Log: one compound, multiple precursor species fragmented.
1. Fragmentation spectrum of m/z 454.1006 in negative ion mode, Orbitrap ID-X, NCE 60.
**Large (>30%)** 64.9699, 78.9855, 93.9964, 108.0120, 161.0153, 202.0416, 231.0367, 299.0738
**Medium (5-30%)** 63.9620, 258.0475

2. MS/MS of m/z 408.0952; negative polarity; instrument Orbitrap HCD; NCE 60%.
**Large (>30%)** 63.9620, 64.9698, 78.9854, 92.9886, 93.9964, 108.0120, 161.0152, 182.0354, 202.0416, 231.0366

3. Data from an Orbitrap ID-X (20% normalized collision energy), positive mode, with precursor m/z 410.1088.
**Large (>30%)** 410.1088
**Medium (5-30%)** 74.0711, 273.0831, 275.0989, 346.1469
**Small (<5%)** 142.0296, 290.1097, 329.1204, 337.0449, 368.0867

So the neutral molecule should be 409.1024 from 454.1006 as [M+HCOO]-; 409.1025 from 408.0952 as [M-H]-; 409.1015 from 410.1088 as [M+H]+.
- Suggest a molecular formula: C17H17F2N5O3S
- What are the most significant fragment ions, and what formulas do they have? from the [M-H]- precursor, 108.0120 C2H6NO2S-; 93.9964 CH4NO2S-; 78.9854 CH3O2S-; 64.9698 HO2S-; 63.9620 O2S-
- Is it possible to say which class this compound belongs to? Benzene and substituted derivatives / Anilides
- Annotated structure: c1(C(=O)Nc2ccc(F)c(C3(C)CS(=O)(=O)N(C)C(N)=N3)c2)ccc(F)cn1
- Chemical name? Verubecestat
